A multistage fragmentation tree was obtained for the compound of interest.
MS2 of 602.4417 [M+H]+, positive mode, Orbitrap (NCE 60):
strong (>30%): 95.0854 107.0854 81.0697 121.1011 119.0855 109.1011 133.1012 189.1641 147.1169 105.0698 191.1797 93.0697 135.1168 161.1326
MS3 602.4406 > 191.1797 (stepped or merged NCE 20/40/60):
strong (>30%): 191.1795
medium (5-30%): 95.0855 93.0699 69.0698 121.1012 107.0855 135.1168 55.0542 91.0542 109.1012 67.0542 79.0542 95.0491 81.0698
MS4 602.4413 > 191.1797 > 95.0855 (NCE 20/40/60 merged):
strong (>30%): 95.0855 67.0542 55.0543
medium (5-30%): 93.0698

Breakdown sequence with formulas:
C36H60NO6+ -(C22H37NO6)-> C14H23+ -(C7H12)-> C7H11+
formula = C36H59NO6
smiles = C=C(C)C1CCC2(C(=O)OCC(N)(CO)CO)CCC3(C)C(CCC4C5(C)CCC(OC(C)=O)C(C)(C)C5CCC43C)C12
